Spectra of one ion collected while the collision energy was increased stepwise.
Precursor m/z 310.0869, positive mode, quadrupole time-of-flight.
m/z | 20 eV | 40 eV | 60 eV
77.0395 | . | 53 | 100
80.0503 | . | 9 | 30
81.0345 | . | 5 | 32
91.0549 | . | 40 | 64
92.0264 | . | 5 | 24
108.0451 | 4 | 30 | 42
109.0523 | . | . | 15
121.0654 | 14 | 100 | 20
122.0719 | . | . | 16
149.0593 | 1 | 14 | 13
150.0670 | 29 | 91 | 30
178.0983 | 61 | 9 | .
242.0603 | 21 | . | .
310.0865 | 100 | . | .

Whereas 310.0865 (C13H16N3O4S+) is the most intense fragment under gentle conditions, 77.0395 (C6H5+) prevails under harsh ones.
PRECURSOR_TYPE: [M+H]+. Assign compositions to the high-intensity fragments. 242.0603 C9H12N3O3S+; 121.0654 C8H9O+; 91.0549 C7H7+; 77.0395 C6H5+. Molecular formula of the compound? C13H15N3O4S. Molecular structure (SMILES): CCOc1cccc(S(=O)(=O)Nc2noc(C3CC3)n2)c1.
